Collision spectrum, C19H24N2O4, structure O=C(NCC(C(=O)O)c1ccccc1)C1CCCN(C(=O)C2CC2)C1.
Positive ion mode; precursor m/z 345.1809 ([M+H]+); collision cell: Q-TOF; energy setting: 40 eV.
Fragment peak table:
- Tall (> 30 %): 84.0816 [C5H10N+], 103.0547 [C8H7+], 112.0763 [C6H10NO+], 152.1077 [C9H14NO+], 180.1027 [C10H14NO2+]
- Medium (5–30 %): 69.0344 [C4H5O+], 107.0499 [C7H7O+], 131.0497 [C9H7O+], 166.0871 [C9H12NO2+], 179.1189 [C10H15N2O+], 215.1548 [C14H19N2+], 259.1449 [C15H19N2O2+], 277.1559 [C15H21N2O3+]
- Short (≤ 5 %): 110.0602 [C6H8NO+], 130.0865 [C6H12NO2+], 132.0811 [C9H10N+], 248.1296 [C14H18NO3+]
